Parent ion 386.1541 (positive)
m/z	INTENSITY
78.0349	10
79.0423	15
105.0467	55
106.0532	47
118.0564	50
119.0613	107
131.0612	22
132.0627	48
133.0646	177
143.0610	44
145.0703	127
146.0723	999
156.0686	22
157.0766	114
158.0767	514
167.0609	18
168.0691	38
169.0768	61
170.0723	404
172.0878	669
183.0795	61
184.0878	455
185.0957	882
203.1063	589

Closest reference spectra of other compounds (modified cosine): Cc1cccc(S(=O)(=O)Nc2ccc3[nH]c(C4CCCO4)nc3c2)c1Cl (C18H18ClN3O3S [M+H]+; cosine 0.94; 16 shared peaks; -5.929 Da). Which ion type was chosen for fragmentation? [M+H]+. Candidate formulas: C15H26F3N3OS2 (-0.3 ppm), C20H23N3O3S (+2.1 ppm), C19H28ClNO3S (-2.6 ppm), C17H24F5NOS (-7.9 ppm); 104 CHNOPSFCl formulas within 10 ppm. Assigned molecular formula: C20H23N3O3S. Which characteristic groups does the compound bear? aniline nitrogen, sulfonamide, benzene ring, imidazole. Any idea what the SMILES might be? CC(C)c1ccccc1S(=O)(=O)Nc1ccc2[nH]c(C3CCCO3)nc2c1. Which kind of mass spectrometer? Bruker timsTOF Pro 2. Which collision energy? 60 eV. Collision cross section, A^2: 200.3.
